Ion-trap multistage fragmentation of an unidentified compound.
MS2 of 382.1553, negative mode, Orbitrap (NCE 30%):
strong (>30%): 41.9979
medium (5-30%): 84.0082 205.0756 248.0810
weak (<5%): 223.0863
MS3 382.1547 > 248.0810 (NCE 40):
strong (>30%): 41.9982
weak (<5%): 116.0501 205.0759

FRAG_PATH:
C24H20N3O2- -(C9H10O)-> C15H10N3O-
Anyone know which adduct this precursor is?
[M-H]-
Top-ranked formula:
C24H21N3O2
Annotated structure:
O=C(NC(CO)Cc1ccccc1)c1cc(-c2ccccn2)nc2ccccc12
